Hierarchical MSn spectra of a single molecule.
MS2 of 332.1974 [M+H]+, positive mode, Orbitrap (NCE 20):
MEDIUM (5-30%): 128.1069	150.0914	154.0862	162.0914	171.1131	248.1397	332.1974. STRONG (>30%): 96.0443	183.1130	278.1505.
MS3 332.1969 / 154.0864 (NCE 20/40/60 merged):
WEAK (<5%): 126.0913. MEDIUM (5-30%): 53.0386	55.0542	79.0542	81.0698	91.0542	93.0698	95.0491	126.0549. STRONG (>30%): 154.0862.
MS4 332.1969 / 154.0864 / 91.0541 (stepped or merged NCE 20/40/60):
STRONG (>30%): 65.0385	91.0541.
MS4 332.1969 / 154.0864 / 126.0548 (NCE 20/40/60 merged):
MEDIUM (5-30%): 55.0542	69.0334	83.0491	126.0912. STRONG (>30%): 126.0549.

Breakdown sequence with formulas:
C18H26N3O3+, minus C10H14N2O gives C8H12NO2+, minus CH5NO2 gives C7H7+
C18H26N3O3+, minus C10H14N2O gives C8H12NO2+, minus C2H4 gives C6H8NO2+
Formula: C18H25N3O3
Smiles: O=C(NCc1ccc(OCC2CC2)nc1)N1CCC2(CCO2)CC1
